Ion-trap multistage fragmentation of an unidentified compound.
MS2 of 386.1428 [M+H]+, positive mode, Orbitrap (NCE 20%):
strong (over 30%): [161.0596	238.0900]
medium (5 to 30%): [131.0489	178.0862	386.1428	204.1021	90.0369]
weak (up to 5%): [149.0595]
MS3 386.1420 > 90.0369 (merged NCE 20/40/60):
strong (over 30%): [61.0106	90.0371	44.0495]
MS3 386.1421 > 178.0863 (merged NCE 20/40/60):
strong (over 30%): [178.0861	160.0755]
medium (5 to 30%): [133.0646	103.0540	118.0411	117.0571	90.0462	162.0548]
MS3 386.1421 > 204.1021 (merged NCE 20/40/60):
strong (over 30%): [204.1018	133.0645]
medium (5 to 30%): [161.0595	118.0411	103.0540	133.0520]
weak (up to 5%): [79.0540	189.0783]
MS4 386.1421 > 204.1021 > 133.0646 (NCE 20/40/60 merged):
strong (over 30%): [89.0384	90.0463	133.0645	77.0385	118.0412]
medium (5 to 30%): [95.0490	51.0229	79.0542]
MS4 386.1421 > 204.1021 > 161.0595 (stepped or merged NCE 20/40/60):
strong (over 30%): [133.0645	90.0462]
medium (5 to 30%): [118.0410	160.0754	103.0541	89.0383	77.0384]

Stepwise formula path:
C21H24NO4S+ -(C18H16O4)-> C3H8NS+
C21H24NO4S+ -(C11H12O2S)-> C10H12NO2+
C21H24NO4S+ -(C9H10O2S)-> C12H14NO2+ -(C3H5NO)-> C9H9O+
C21H24NO4S+ -(C9H10O2S)-> C12H14NO2+ -(C2H5N)-> C10H9O2+
Question: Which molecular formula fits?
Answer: C21H23NO4S
Question: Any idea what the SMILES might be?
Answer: COc1ccccc1CC(=O)N1CCSC(c2ccc3c(c2)OCO3)CC1
